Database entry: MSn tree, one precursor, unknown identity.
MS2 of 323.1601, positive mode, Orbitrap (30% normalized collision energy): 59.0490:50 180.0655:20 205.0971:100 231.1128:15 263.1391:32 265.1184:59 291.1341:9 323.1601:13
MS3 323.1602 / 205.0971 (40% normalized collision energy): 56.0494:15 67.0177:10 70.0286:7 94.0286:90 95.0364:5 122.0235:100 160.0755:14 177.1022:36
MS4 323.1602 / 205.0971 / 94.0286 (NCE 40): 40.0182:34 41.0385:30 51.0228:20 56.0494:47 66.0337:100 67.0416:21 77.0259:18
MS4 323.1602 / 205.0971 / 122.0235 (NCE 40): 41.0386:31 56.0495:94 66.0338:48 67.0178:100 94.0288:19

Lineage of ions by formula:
C16H23N2O5+, minus C5H10O3 gives C11H13N2O2+, minus C6H9NO gives C5H4NO+
C16H23N2O5+, minus C5H10O3 gives C11H13N2O2+, minus C5H9N gives C6H4NO2+
Question: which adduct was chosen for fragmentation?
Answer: [M+H]+
Question: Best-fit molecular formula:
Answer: C16H22N2O5
Question: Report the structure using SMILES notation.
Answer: c1(OCCOC)cc(C(=O)NC2(C(=O)OC)CCCC2)ccn1
